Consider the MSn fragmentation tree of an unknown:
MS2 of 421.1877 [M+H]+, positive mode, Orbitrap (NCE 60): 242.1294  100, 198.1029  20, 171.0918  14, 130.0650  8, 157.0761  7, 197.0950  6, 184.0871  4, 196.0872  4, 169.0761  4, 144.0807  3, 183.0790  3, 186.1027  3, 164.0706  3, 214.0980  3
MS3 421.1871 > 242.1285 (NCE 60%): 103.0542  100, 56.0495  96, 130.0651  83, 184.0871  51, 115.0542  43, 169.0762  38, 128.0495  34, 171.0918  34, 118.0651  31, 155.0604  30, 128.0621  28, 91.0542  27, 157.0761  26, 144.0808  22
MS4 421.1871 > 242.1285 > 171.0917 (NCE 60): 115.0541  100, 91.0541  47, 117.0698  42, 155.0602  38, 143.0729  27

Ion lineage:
C23H25N4O4+ -(C9H9NO3)-> C14H16N3O+
FORMULA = C23H24N4O4
SMILES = c1ccc(-c2cn(CC(=O)Nc3ccc4c(c3)OCCO4)nc2N2CCOCC2)cc1
